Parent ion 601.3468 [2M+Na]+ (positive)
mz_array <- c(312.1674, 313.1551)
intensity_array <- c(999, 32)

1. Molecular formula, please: C16H23N3O2
2. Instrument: Bruker timsTOF Pro 2
3. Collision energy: stepped 20/40/60 eV
4. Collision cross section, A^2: 256.2
